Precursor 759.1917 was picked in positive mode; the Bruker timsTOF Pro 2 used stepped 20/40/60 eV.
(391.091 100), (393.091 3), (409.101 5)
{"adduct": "[2M+Na]+", "neutral_mass": "368.1018", "formula": "C14H19F3N2O4S"}
